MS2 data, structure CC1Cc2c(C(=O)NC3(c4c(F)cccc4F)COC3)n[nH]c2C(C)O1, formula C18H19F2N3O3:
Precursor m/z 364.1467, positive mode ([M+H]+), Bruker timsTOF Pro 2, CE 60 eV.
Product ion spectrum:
67.0181:16 75.0230:8[C6H3+] 77.0387:13[C6H5+] 80.0492:7 101.0388:36 106.0401:6[C5H4N3+] 109.0453:9[C7H6F+] 119.0293:9[C8H4F+] 121.0451:16[C8H6F+] 127.0355:9[C7H5F2+] 134.0718:22[C7H8N3+] 135.0559:100 139.0359:8[C8H5F2+] 141.0510:9[C8H7F2+] 178.0975:4[C9H12N3O+] 179.0822:26
